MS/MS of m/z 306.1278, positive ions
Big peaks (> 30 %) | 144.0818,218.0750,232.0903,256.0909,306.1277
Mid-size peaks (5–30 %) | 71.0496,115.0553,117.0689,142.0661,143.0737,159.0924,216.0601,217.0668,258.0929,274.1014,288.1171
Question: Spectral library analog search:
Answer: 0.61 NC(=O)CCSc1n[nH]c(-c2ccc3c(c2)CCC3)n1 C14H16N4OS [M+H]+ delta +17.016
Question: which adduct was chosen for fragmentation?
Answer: [M+H]+
Question: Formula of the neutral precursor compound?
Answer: C15H19N3O2S
Question: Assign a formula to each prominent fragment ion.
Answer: 288.1171 C15H18N3OS+; 274.1014 C14H16N3OS+; 256.0909 C14H14N3S+; 232.0903 C12H14N3S+; 218.0750 C11H12N3S+
Question: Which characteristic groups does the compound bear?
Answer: alcohol; methoxy; thioether; benzene ring
Question: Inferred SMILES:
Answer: c1cc(-c2nc(SCC(O)COC)n[nH]2)cc2c1CCC2
Question: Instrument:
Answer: Bruker timsTOF Pro 2
Question: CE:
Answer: 20/40/60 eV combined
Question: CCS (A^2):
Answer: 174.6
